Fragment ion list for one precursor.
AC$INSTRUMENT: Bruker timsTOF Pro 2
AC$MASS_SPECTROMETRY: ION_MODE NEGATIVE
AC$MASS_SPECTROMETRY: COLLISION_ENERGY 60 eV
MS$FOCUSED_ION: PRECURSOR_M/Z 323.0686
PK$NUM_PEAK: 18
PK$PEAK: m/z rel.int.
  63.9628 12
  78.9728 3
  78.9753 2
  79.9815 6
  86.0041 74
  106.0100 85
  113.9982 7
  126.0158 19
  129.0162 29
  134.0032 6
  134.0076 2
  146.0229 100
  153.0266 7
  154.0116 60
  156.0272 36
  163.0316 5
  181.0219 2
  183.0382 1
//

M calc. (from [M-H]-): 323.0686 + 1.0073 = 324.0759 Da
For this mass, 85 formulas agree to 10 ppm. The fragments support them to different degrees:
C12H15F3N2O3S +1.0 ppm, 100%
C10H12N8O3S +1.8 ppm, 99%
C12H13ClF4N4 -1.9 ppm, 95%
C15H14F2N2O2S +4.5 ppm, 100%
Fragment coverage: C12H15F3N2O3S equals C15H14F2N2O2S. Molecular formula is C12H15F3N2O3S (+1.0 ppm, RDBE 5).
So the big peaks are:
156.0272 C7H4F2NO-, loss of C5H10FNO2S
153.0266 C7H3F2N2-, loss of C5H11FO3S
146.0229 C6H3F3N-, loss of C6H11NO3S
134.0032 C7HFNO-, loss of C5H13F2NO2S
126.0158 C6H2F2N-, loss of C6H12FNO3S
106.0100 C6HFN-, loss of C6H13F2NO3S
63.9628 O2S-, loss of C12H14F3N2O
Portions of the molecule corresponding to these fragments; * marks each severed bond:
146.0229 *Nc1ccc(F)c(F)c1F
Confirmed: Fc1ccc(NC(=O)CNS(=O)(=O)CCCC)c(F)c1F (C12H15F3N2O3S).
